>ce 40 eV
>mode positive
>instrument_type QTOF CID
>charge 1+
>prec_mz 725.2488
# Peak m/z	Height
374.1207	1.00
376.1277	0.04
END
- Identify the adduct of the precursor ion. [2M+Na]+
- Molecular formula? C18H22FNO3S
- Sum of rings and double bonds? 8
